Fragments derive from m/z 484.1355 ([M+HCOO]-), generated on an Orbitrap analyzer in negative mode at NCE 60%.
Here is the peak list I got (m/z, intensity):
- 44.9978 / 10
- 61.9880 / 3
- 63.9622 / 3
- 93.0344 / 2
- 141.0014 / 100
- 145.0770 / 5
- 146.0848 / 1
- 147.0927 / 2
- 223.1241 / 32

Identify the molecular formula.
C23H22FN3O3S
Functional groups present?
aniline nitrogen, sulfonamide, urea, benzene ring, aryl fluoride
Proposed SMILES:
O=C(NCc1ccc(F)cc1)Nc1ccc2c(c1)N(S(=O)(=O)c1ccccc1)CCC2
